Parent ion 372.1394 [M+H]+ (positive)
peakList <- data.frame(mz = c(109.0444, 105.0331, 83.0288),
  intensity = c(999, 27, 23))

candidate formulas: C24H18FNO2 (-0.1 ppm), C13H27Cl2N5OS (+2.1 ppm), C12H27ClN5O2PS (+2.6 ppm), C14H27FNO5PS (-2.8 ppm), C15H27ClFNO4S (-3.3 ppm); 42 CHNOPSFCl formulas within 5 ppm
formula: C24H18FNO2
fragments: 109.0444 C7H6F+
diagnostic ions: 109.0444 = fluorobenzyl, 105.0331 = benzoyl
smiles: Cc1ccc2c(c1)c(=O)c(C(=O)c1ccccc1)cn2Cc1ccccc1F
instrument: Orbitrap ID-X
collision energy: NCE 60%
